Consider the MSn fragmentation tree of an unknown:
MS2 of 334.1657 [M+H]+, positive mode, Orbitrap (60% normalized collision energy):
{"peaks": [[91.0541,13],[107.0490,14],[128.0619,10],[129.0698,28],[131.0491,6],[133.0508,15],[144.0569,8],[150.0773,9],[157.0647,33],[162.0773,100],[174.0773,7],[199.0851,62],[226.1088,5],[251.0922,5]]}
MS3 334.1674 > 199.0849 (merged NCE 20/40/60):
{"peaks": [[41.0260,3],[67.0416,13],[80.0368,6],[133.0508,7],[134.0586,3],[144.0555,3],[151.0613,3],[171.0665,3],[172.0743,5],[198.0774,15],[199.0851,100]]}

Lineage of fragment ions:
C19H20N5O+ -(C9H11O)-> C10H9N5+
Candidate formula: C19H19N5O
2D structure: Cn1ncc2c(N3CCCC4(C=Cc5ccccc5O4)C3)ncnc21
